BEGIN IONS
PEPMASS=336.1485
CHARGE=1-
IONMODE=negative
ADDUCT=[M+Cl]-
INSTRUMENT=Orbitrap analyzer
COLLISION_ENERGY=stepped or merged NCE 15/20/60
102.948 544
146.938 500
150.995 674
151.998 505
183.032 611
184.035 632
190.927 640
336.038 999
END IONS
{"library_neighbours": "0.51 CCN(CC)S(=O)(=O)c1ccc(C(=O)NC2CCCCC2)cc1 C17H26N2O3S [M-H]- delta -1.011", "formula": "C17H23N3O2", "smiles": "CCCCC(=O)NN=C(C)c1cccc(NC(=O)C2CC2)c1"}
